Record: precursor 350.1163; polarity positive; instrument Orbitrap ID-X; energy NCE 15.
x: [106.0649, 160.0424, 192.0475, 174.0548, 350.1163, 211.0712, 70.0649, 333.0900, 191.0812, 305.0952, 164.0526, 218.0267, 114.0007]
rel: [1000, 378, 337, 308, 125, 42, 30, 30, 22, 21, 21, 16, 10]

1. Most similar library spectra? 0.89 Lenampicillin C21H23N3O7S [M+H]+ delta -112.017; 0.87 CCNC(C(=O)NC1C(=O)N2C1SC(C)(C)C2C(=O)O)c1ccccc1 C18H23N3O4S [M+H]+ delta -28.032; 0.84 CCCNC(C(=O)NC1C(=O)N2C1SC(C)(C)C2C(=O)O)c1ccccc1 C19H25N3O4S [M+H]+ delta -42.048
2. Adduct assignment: [M+H]+
3. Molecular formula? C16H19N3O4S
4. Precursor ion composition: C16H20N3O4S+
5. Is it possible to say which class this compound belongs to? Organoheterocyclic compounds > Lactams > Beta lactams
6. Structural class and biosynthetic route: Amino acids and Peptides > β-lactams > Penicillins
7. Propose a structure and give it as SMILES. CC1(C)SC2C(NC(=O)C(N)c3ccccc3)C(=O)N2C1C(=O)O
8. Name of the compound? Ampicillin
9. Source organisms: Streptomyces niveus, Streptomyces koyangensis, Streptomyces hygroscopicus, Streptomyces albidoflavus
